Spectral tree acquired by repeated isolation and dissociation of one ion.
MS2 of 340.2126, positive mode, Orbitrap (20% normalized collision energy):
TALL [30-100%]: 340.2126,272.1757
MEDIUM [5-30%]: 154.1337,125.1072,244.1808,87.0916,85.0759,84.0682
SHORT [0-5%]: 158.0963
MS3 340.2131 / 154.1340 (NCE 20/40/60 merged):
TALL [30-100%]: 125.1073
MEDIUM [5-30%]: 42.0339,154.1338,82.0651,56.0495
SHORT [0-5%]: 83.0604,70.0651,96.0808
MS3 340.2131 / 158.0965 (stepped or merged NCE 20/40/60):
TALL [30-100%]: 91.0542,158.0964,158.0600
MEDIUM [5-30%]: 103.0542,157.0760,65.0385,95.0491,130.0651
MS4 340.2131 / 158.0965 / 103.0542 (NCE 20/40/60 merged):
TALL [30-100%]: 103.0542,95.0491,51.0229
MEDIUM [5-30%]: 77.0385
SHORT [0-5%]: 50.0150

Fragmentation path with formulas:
C19H26N5O+, minus C11H10N2O gives C8H16N3+
C19H26N5O+, minus C8H14N4O gives C11H12N+, minus C3H5N gives C8H7+
adduct: [M+H]+
formula: C19H25N5O
smiles: c1ccccc1C(C(=O)N1CCC(N2CCNCC2)C1)n1cccn1
